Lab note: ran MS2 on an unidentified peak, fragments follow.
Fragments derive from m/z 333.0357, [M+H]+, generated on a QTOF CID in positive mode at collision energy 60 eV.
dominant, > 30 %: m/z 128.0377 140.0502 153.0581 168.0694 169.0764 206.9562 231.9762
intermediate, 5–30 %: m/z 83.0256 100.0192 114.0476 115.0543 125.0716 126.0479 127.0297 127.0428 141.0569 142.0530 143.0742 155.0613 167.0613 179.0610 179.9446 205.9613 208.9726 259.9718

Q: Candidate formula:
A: C14H13BrN4O
Q: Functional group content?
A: aniline nitrogen, nitrile, benzene ring, pyrrolidine, aryl bromide
Q: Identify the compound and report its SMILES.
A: Cc1noc(C2CCN(c3cccc(Br)c3C#N)C2)n1
Q: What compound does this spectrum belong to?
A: 2-bromo-6-[3-(3-methyl-1,2,4-oxadiazol-5-yl)pyrrolidin-1-yl]benzonitrile
